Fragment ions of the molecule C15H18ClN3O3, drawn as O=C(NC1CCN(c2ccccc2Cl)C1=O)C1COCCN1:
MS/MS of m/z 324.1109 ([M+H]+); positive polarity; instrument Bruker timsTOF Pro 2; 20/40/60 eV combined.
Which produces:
BEGIN PEAKS
86.060 (rel. 100)
140.027 (rel. 68)
211.064 (rel. 98)
324.112 (rel. 19)
END PEAKS
CCS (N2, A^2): 171.5
